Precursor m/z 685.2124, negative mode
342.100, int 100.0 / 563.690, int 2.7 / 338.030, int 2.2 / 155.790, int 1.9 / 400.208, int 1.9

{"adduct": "[2M-H]-", "formula": "C16H17N5O2S", "instrument": "Bruker timsTOF Pro 2", "collision_energy": "40 eV", "ccs": "234.8"}
